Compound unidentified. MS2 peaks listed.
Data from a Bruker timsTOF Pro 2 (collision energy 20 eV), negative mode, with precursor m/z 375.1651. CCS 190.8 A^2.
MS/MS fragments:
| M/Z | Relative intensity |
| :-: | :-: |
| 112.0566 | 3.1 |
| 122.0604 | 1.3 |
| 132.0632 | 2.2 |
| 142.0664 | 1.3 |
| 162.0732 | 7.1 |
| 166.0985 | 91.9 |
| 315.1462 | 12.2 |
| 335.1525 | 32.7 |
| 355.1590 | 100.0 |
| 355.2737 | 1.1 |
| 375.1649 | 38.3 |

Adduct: [M-H]-
Formula: C16H23F3N4O3
Smiles: Cn1nc(C2CCCO2)cc1NC(=O)NC(CC1CCCO1)C(F)(F)F
